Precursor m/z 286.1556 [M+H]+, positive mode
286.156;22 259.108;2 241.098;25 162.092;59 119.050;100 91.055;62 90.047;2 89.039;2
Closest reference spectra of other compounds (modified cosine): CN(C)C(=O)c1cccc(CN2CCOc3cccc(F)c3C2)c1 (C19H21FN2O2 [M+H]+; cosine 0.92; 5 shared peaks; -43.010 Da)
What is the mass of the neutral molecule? 285.1477
Neutral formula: C16H19N3O2
Can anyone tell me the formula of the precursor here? C16H20N3O2+
Which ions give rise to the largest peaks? 162.092 C10H12NO+; 119.050 C8H7O+; 91.055 C7H7+
Proposed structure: Cc1ncn(Cc2cccc(C(=O)N(C)C)c2)c(=O)c1C
Which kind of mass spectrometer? Bruker timsTOF Pro 2
Collision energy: stepped 20/40/60 eV
Collision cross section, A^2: 174.1
